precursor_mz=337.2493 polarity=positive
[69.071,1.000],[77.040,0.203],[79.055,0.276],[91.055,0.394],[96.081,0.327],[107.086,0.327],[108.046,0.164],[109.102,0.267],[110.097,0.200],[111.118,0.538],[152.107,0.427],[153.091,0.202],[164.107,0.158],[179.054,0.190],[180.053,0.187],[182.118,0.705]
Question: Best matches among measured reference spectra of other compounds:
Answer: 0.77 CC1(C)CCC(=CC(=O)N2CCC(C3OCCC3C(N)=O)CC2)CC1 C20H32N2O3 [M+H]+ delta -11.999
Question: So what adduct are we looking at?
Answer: [M+H]+
Question: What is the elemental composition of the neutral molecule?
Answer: C19H32N2O3
Question: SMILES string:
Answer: CC1(C(=O)N2CCC(C3OCCC3C(N)=O)CC2)CCCCCC1
Question: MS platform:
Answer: Bruker timsTOF Pro 2
Question: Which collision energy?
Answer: 60 eV
Question: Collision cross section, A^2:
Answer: 183.5
